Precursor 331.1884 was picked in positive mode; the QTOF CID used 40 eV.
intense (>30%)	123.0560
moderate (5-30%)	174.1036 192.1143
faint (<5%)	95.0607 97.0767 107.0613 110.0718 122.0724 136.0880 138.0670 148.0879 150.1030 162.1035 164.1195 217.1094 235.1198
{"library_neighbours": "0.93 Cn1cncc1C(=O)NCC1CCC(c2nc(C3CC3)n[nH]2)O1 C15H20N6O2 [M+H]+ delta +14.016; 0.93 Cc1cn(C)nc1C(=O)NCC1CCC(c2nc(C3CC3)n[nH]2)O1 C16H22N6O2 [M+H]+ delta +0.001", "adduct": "[M+H]+", "formula": "C16H22N6O2", "precursor_ion": "C16H23N6O2+", "fragments": "192.1143 C10H14N3O+; 174.1036 C10H12N3+; 123.0560 C6H7N2O+", "smiles": "Cc1cnn(C)c1C(=O)NCC1CCC(c2nc(C3CC3)n[nH]2)O1"}
